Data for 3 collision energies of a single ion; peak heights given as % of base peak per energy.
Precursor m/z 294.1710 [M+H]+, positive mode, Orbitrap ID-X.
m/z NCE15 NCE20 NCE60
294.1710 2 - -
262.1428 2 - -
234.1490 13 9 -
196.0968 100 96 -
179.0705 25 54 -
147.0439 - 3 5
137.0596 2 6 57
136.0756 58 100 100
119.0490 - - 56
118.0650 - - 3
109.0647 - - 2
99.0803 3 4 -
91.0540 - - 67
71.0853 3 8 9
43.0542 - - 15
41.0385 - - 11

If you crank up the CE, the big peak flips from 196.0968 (C10H14NO3+) to 136.0756 (C8H10NO+).
Write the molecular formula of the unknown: C16H23NO4
Known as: Defensamide
Structural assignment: CCCCCC(=O)NC(Cc1ccc(O)cc1)C(=O)OC
